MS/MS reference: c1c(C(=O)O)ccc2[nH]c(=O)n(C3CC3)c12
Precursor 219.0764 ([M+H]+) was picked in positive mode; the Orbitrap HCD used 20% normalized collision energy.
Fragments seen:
119.0603 5 C7H7N2+
147.0552 5 C8H7N2O+
159.0065 3
161.0344 6 C8H5N2O2+
163.0501 20 C8H7N2O2+
175.0865 10 C10H11N2O+
191.0450 15 C9H7N2O3+
201.0656 5 C11H9N2O2+
219.0762 100 C11H11N2O3+
